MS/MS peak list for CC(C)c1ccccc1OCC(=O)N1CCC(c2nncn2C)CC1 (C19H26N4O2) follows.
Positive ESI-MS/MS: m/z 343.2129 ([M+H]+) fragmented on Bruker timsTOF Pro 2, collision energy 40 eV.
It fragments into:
strong [>30%]: 110.072 [C5H8N3+]	207.125 [C10H15N4O+]. medium [5-30%]: 82.066 [C5H8N+]	96.082 [C6H10N+]	121.066 [C8H9O+]	149.097 [C10H13O+]	150.104 [C8H12N3+]	165.115 [C8H13N4+]	167.130 [C8H15N4+]	240.139 [C16H18NO+]	283.156 [C16H19N4O+]	301.167 [C16H21N4O2+]	325.203 [C19H25N4O+]. weak [<5%]: 91.055 [C7H7+].
